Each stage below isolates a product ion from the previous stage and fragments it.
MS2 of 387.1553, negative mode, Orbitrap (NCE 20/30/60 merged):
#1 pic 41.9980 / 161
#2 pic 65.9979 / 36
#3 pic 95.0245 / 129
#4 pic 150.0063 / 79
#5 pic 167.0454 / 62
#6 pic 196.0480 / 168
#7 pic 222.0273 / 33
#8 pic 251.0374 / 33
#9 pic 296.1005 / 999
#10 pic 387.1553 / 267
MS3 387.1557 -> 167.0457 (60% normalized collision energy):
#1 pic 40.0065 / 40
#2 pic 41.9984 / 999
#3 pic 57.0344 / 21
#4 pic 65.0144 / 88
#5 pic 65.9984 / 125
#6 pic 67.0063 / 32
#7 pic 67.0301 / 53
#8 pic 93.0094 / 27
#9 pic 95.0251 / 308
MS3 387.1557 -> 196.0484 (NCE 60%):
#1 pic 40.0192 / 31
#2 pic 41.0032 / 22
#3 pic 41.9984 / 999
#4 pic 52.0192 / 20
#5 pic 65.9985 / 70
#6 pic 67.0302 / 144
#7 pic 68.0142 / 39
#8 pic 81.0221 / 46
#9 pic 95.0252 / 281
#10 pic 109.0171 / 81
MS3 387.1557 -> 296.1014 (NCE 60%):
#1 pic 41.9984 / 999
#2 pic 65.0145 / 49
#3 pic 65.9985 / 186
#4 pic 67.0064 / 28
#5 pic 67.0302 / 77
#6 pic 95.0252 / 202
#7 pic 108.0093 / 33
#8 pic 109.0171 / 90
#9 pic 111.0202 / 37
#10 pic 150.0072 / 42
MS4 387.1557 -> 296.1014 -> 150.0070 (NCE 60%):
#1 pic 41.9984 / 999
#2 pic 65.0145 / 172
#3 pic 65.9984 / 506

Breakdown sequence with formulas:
C20H23N2O6- -(C13H16O3)-> C7H7N2O3-
C20H23N2O6- -(C12H15O2)-> C8H8N2O4-
C20H23N2O6- -(C7H7)-> C13H16N2O6-
By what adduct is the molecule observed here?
[M-H]-
Assigned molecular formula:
C20H24N2O6
Identify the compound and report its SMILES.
CCOC(=O)c1c(OCc2ccccc2)c(=O)ccn1NC(=O)OC(C)(C)C
